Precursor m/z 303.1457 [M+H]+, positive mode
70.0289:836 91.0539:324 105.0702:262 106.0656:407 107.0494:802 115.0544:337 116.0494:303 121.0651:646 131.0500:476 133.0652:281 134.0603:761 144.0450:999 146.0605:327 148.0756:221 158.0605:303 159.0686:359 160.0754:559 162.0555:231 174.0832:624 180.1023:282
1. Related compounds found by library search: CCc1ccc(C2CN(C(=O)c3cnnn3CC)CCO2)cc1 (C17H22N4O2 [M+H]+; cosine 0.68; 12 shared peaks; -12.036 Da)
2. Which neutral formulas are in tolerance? C14H26Cl2F2 (+1.5 ppm), C15H18N4O3 (+1.8 ppm), C8H23FN6OS2 (+8.4 ppm); 33 CHNOPSFCl formulas within 10 ppm
3. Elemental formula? C15H18N4O3
4. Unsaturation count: 9
5. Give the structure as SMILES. CCn1nncc1C(=O)N1CCOC(c2cccc(O)c2)C1
6. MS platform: Bruker timsTOF Pro 2
7. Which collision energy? 40 eV
8. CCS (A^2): 170.2
